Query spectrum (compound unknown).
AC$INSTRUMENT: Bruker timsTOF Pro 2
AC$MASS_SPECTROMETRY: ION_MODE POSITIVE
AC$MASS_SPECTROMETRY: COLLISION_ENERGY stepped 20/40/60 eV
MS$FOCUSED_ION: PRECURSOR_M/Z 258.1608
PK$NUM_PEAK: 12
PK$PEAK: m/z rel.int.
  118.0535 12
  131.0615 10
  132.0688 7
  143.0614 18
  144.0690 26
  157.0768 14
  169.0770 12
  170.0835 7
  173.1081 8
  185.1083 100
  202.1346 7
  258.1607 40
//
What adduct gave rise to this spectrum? [M+H]+. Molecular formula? C15H19N3O. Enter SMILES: C=CCn1c(CCNC(=O)CC)nc2ccccc21.
